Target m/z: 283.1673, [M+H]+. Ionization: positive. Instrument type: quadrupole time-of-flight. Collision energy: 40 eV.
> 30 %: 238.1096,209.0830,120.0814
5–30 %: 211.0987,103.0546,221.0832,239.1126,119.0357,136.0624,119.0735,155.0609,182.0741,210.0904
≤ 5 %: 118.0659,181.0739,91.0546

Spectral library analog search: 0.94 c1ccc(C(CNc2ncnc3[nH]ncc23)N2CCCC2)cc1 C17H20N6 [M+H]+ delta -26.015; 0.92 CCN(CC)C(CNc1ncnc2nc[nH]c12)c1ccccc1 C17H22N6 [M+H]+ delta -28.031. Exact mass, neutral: 282.1593. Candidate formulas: C12H27FN2S2 (+0.2 ppm), C15H18N6 (+2.6 ppm), C11H23FN2O5 (+3.3 ppm), C9H20F2N6O2 (-5.5 ppm), C14H22N2O4 (+7.3 ppm); 18 CHNOPSFCl formulas within 10 ppm. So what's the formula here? C15H18N6. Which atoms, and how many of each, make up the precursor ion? C15H19N6+. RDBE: 10. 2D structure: CN(C)C(CNc1ncnc2[nH]ncc12)c1ccccc1. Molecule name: N-[2-(dimethylamino)-2-phenylethyl]-1H-pyrazolo[3,4-d]pyrimidin-4-amine.
